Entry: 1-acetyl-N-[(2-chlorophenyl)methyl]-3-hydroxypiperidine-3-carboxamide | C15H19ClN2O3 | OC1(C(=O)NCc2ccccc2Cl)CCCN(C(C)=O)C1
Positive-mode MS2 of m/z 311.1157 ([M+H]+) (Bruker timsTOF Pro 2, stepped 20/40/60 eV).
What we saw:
84.0815|17.4 (C5H10N+),
89.0391|4.6 (C7H5+),
100.0762|17.3 (C5H10NO+),
110.0606|5.0 (C6H8NO+),
125.0159|86.1 (C7H6Cl+),
126.0919|5.0 (C7H12NO+),
142.0424|7.2 (C7H9ClN+),
142.0870|3.5 (C7H12NO2+),
251.0952|18.9 (C13H16ClN2O+),
269.1063|100.0 (C13H18ClN2O2+),
293.1057|4.3 (C15H18ClN2O2+),
311.1162|29.8 (C15H20ClN2O3+)
